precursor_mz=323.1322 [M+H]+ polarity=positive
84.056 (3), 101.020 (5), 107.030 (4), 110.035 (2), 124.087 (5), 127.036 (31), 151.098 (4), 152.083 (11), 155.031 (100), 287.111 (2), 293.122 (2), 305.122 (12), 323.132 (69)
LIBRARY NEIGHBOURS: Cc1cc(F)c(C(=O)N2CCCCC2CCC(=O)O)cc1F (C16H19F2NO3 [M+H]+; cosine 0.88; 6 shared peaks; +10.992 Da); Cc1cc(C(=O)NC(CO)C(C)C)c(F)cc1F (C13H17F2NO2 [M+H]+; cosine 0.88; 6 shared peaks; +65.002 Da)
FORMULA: C15H16F2N4O2
SMILES: Cc1n[nH]c(C2OCCC2NC(=O)c2cc(C)c(F)cc2F)n1
INSTRUMENT: Bruker timsTOF Pro 2
COLLISION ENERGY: stepped 20/40/60 eV
CCS: 169.4
